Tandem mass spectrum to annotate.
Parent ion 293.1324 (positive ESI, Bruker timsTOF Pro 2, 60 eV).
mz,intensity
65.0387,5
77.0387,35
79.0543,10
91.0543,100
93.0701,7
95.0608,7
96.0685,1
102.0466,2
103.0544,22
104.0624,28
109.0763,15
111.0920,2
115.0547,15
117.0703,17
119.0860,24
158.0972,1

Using [M+H]+, the arithmetic 293.1324 - 1.0073 gives 292.1251 Da for M.
Mass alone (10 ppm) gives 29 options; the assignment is C15H20N2O2S, error +2.0 ppm, RDBE 7.
Interpreting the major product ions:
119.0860 C9H11+, loss of C6H10N2O2S
117.0703 C9H9+, loss of C6H12N2O2S
109.0763 C6H9N2+, loss of C9H12O2S
104.0624 C8H8+, loss of C7H13N2O2S
103.0544 C8H7+, loss of C7H14N2O2S
95.0608 C5H7N2+, loss of C10H14O2S
77.0387 C6H5+, loss of C9H16N2O2S; phenyl
Likely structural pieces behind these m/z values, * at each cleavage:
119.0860 *c1ccc(C)c(C)c1C
117.0703 *c1ccc(C)c(C)c1C
109.0763 *n1cc(C)nc1CC
All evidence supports C15H20N2O2S with the connectivity CCc1nc(C)cn1S(=O)(=O)c1ccc(C)c(C)c1C.
